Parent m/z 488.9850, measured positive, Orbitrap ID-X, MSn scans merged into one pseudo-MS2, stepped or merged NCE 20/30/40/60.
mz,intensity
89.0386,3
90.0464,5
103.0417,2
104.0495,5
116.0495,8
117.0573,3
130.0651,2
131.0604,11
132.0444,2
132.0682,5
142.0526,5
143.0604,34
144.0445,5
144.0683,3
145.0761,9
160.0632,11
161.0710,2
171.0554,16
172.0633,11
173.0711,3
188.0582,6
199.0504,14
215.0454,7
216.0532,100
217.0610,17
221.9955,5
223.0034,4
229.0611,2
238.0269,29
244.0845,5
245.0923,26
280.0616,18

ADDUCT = [M+H]+
NEUTRAL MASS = 487.9767
PRECURSOR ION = C19H16Cl3N2O5S+
FRAGMENTS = 245.0923 C13H13N2O3+; 238.0269 C11H9ClNO3+; 216.0532 C11H8N2O3+
FORMULA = C19H15Cl3N2O5S
RDBE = 12
GROUPS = carboxylic acid, aniline nitrogen, sulfonamide, benzene ring, piperazine, furan, aryl chloride
NAME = Vonafexor
SMILES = O=C(O)c1cc2c(Cl)c(N3CCN(S(=O)(=O)c4c(Cl)cccc4Cl)CC3)ccc2o1
